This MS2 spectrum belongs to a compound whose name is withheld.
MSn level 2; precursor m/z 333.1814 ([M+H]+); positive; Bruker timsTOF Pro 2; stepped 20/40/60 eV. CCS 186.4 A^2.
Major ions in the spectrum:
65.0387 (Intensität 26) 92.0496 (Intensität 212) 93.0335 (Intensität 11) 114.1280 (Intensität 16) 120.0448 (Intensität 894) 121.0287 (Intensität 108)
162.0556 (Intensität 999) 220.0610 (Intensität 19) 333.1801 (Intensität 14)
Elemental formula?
C18H24N2O4
Molecular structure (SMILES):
CCC1CCCCN1C(=O)COC(=O)c1ccc(NC(C)=O)cc1
